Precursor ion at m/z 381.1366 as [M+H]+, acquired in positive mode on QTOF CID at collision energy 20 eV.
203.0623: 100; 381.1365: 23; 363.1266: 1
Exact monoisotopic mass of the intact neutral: 380.1285. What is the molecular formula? C20H17FN4O3. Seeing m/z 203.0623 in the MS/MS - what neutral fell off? C9H10N2O2. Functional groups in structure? amide; lactam; benzene ring; pyrazole; aryl fluoride. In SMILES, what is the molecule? Cc1cc(F)ccc1-n1ccc(C(=O)Nc2ccc3c(c2)NC(=O)C(C)O3)n1. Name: 1-(4-fluoro-2-methylphenyl)-N-(2-methyl-3-oxo-3,4-dihydro-2H-1,4-benzoxazin-6-yl)-1H-pyrazole-3-carboxamide.
